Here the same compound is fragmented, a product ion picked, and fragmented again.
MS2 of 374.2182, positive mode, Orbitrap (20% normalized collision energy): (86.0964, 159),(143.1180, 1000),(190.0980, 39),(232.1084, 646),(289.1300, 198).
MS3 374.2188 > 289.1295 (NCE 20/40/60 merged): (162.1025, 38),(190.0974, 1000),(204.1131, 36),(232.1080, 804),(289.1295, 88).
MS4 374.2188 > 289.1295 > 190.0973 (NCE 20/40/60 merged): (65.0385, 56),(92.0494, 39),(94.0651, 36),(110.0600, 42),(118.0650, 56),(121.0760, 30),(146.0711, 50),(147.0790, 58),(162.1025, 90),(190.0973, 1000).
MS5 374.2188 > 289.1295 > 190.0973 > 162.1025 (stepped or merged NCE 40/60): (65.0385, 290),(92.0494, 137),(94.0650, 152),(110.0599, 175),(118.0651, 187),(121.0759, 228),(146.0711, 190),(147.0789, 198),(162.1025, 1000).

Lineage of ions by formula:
C19H28N5O3+ -(C5H11N)-> C14H17N4O3+ -(C4H5NO2)-> C10H12N3O+ -(CO)-> C9H12N3+
{"adduct": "[M+H]+", "formula": "C19H27N5O3", "smiles": "Cc1nn(C)c2[nH]c(=O)c(CCC(=O)NCC(=O)N3CCCCC3)c(C)c12"}
